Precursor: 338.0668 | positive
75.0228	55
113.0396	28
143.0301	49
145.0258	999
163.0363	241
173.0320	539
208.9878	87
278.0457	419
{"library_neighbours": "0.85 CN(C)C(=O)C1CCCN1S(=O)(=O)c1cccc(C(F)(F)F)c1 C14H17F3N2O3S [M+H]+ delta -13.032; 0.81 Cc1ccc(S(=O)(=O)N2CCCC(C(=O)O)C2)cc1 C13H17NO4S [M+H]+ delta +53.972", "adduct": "[M+H]+", "formula": "C13H14F3NO4S", "groups": "carboxylic acid, sulfonamide, benzene ring, pyrrolidine, trifluoromethyl", "smiles": "O=C(O)CC1CCCN1S(=O)(=O)c1cccc(C(F)(F)F)c1", "instrument": "Orbitrap ID-X, MSn scans merged into one pseudo-MS2", "collision_energy": "stepped or merged NCE 15/20/40/60"}
